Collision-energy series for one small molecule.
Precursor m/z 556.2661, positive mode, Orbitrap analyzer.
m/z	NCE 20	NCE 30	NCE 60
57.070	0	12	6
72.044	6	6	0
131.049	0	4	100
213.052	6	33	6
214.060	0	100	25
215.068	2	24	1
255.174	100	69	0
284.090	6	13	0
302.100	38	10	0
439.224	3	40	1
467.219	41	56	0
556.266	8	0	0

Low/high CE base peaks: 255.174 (C18H23O+) / 131.049 (C9H7O+).
Question: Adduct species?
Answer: [M+H]+
Question: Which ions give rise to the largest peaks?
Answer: 302.100 C14H15F3NO3+; 284.090 C14H13F3NO2+; 255.174 C18H23O+; 215.068 C11H10F3O+; 214.060 C11H9F3O+; 213.052 C11H8F3O+; 131.049 C9H7O+; 57.070 C4H9+
Question: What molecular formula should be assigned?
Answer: C32H36F3NO4
Question: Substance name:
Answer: Adomeglivant
Question: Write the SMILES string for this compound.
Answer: C(CNC(=O)c1ccc(C(CCC(F)(F)F)Oc2cc(C)c(-c3ccc(C(C)(C)C)cc3)c(C)c2)cc1)C(=O)O
